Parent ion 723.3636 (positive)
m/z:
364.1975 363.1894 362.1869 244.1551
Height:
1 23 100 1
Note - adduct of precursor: [2M+H]+. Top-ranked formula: C22H23N3O2. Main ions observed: 362.1869 C22H24N3O2+. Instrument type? Bruker timsTOF Pro 2. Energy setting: 60 eV. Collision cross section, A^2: 286.7.
